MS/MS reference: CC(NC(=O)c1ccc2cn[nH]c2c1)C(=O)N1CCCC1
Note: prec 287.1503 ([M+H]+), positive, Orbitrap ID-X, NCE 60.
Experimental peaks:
145.0394,100 / 72.0805,68 / 135.0550,18 / 117.0444,8 / 90.0335,6 / 98.0961,3
